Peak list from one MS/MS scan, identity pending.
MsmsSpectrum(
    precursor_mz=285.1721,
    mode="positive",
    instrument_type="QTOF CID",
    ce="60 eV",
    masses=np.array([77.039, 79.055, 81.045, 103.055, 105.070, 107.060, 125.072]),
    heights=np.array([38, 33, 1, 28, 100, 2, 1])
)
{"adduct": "[M+H]+", "formula": "C16H20N4O", "smiles": "c1cnn(C2CN(CC(=O)NCc3ccc(C)cc3)C2)c1"}
